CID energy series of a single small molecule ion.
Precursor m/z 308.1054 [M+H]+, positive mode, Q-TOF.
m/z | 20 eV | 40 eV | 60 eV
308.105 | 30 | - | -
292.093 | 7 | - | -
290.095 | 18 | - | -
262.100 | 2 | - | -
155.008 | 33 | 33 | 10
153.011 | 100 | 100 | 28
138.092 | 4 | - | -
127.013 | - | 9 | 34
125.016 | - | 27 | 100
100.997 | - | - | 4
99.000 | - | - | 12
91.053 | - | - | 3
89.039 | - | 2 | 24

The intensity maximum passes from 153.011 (C8H6ClO+) at low energy to 125.016 (C7H6Cl+) at high energy.
Q: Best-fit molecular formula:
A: C16H18ClNO3
Q: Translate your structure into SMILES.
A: Cc1cc(Cl)ccc1C(=O)N1CCC2(CC1)CC2C(=O)O
